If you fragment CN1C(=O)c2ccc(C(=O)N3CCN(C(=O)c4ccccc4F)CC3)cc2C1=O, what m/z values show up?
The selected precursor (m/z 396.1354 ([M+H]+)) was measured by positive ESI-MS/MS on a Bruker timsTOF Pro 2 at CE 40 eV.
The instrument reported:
# major [> 30 %]
123.0244 [C7H4FO+]
# moderate [5–30 %]
95.0296 [C6H4F+], 188.0348
# minor [≤ 5 %]
103.0181 [C7H3O+], 160.0396 [C9H6NO2+]
Ion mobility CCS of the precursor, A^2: 200.0
